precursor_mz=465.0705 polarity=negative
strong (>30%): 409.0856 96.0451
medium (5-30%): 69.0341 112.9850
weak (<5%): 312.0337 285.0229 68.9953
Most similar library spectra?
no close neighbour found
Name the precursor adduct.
[M+Cl]-
Formula:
C21H17ClF2N4O2
Precursor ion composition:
C21H17Cl2F2N4O2-
Structural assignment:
C=CC(=O)N1CCN(c2ncnc3c(F)c(-c4c(O)cccc4F)c(Cl)cc23)CC1
MS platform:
Orbitrap ID-X
Collision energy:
merged NCE 15/20/60
